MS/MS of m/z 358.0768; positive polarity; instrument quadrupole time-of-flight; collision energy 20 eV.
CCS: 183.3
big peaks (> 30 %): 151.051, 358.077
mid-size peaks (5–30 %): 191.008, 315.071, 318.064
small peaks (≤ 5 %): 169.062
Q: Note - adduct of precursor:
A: [M+H]+
Q: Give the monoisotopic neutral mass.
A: 357.0692
Q: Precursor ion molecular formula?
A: C15H15ClF2N3O3+
Q: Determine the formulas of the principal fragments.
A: 318.064 C15H13ClN3O3+; 191.008 C8H6ClF2O+
Q: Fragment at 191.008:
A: C8H6ClF2O+
Q: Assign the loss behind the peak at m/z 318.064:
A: F2H2
Q: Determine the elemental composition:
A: C15H14ClF2N3O3
Q: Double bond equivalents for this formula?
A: 9
Q: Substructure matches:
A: amide, benzene ring, imidazole, aryl chloride
Q: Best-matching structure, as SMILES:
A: O=C(NCc1cc(Cl)ccc1OC(F)F)c1cn2c(n1)COCC2
